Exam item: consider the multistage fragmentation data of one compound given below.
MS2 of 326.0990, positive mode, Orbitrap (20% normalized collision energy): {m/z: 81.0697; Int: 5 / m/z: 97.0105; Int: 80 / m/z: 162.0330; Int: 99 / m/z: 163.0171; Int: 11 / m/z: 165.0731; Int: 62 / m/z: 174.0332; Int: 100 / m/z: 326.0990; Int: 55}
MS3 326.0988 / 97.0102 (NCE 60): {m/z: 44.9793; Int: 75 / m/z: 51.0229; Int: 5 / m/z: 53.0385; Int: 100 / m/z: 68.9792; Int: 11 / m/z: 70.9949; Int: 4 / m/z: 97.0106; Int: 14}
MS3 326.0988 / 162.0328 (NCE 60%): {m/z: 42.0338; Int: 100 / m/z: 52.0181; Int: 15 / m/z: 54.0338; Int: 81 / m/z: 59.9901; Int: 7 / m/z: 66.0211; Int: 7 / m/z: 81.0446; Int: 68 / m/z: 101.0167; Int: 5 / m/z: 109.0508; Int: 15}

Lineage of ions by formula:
C14H20N3O2S2+, minus C9H15N3O2S gives C5H5S+
C14H20N3O2S2+, minus C10H12S gives C4H8N3O2S+
What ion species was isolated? [M+H]+. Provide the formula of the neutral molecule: C14H19N3O2S2. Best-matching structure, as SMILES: Cn1cnc(S(=O)(=O)NCC2(c3cccs3)CCCC2)c1.
